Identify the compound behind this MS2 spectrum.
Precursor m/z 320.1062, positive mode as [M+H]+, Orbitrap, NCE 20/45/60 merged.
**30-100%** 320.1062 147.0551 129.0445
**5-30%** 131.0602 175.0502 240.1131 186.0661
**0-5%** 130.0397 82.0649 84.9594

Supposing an [M+H]+ ion, M works out to 320.1062 - 1.0073 = 319.0989 Da.
My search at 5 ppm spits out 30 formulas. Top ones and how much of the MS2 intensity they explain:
C15H17N3O3S -0.4 ppm, 99%
C13H11F2N7O -1.2 ppm, 87%
C9H18N7O2PS +2.8 ppm, 93%
C10H12F3N7O2 -4.8 ppm, 94%
Looks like C15H17N3O3S is the answer: fragments fit, -0.4 ppm, RDBE 9.
Fragment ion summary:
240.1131 C14H14N3O+, loss of CH4O2S
186.0661 C10H8N3O+, loss of C5H10O2S
131.0602 C8H7N2+, loss of C7H11NO3S
129.0445 C8H5N2+, loss of C7H13NO3S
82.0649 C5H8N+, loss of C10H10N2O3S
Fragment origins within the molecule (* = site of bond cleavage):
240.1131 *C1CCN(C(=O)c2cnc3ccccc3n2)CC1
131.0602 *c1cnc2ccccc2n1
129.0445 *c1cnc2ccccc2n1
82.0649 *C1CCN(*)CC1
The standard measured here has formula C15H17N3O3S and structure C1CN(C(=O)c2cnc3ccccc3n2)CCC1S(C)(=O)=O.
